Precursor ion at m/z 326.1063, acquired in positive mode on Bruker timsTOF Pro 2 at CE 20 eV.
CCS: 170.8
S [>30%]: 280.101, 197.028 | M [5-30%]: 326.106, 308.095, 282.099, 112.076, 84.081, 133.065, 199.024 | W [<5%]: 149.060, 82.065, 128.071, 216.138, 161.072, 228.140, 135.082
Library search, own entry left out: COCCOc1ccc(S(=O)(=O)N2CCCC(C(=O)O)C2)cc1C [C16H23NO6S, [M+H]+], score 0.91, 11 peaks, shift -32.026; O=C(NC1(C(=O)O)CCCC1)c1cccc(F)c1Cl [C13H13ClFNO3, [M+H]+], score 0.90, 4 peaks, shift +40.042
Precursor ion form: [M+H]+
Monoisotopic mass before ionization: 325.0984
Elemental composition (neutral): C15H19NO5S
Which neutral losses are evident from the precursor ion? H2O (water) to 308.095; CH2O2 (formic acid (or H2O + CO)) to 280.101
Calc. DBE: 7
Molecular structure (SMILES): CC1(C(=O)O)CCN(S(=O)(=O)c2ccc3c(c2)CCCO3)C1
